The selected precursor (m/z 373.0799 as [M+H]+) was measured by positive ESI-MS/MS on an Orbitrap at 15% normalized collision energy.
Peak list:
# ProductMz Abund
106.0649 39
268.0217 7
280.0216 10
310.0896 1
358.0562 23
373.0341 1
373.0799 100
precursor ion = C17H17N4O2S2+
fragments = 358.0562 C16H14N4O2S2+, 280.0216 C11H10N3O2S2+, 106.0649 C7H8N+
formula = C17H16N4O2S2
class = Organoheterocyclic compounds > Thienopyrroles
groups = aniline nitrogen; benzene ring; thiophene
smiles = Cn1c2cc([S+](C)[O-])sc2c2cnn(Cc3cccc(N)c3)c(=O)c21
